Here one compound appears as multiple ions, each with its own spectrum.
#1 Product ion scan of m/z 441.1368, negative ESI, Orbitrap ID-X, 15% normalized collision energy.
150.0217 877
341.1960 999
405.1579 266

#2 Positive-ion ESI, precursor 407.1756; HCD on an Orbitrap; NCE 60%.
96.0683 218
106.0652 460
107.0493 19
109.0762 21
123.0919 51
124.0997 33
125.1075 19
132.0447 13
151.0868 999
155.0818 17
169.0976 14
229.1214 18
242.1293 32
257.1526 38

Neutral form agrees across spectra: 406.1674 from 441.1368 as [M+Cl]-, 406.1683 from 407.1756 as [M+H]+.
{"formula": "C19H26N4O4S", "name": "1-methyl-N-{4-[(4-morpholinylsulfonyl)methyl]phenyl}-3-propyl-1H-pyrazole-5-carboxamide", "smiles": "c1(C(=O)Nc2ccc(CS(=O)(=O)N3CCOCC3)cc2)cc(CCC)nn1C"}
